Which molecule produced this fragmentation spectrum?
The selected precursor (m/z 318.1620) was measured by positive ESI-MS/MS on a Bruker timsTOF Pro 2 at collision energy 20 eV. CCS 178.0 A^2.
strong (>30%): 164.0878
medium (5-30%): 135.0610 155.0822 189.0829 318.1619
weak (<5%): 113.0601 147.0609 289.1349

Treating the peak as [M+H]+ leaves a neutral of 318.1620 - 1.0073 = 317.1547 Da.
31 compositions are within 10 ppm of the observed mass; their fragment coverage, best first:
C17H20FN3O2 +2.4 ppm, 99%
C8H22F2N7O2P +2.1 ppm, 92%
C10H17F2N9O +7.3 ppm, 92%
In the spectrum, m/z 155.0822 is attributed to C7H11N2O2+ from C17H20FN3O2, which C10H17F2N9O cannot reproduce.
We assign C17H20FN3O2, which fits the MS/MS peaks best (+2.4 ppm; RDBE = 9).
Reading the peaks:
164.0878 C10H11FN+, loss of C7H10N2O2
155.0822 C7H11N2O2+, loss of C10H10FN
135.0610 C9H8F+, loss of C8H13N3O2
Explained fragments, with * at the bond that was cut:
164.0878 *CNC1(c2ccccc2F)CC1
155.0822 *c1nnc(C2CCCOC2)o1
135.0610 *C1(c2ccccc2F)CC1
So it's o1c(CNC2(c3ccccc3F)CC2)nnc1C1CCCOC1, which fits C17H20FN3O2.
